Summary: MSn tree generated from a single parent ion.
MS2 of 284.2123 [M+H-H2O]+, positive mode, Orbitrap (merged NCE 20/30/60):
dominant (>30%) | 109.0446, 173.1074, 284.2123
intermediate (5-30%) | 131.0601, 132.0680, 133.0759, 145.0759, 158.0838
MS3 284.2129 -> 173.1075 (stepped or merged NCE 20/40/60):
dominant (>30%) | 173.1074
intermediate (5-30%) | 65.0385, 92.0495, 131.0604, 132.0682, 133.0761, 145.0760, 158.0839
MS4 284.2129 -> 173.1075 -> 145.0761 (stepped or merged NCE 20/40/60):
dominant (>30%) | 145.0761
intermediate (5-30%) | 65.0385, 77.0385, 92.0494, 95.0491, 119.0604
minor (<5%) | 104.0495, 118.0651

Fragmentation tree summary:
C18H26N3+ -(C7H13N)-> C11H13N2+ -(C2H4)-> C9H9N2+
formula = C18H27N3O
smiles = CCCn1c(CNCC2(O)CCCCC2)nc2ccccc21
